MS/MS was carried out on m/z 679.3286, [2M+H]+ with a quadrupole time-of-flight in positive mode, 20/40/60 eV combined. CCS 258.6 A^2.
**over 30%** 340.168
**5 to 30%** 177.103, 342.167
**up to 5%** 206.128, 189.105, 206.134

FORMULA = C16H25N3O3S
PRECURSOR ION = C32H51N6O6S2+
SMILES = CN1C(=O)CC(CNS(=O)(=O)CC(C)(C)C)C1c1cccnc1
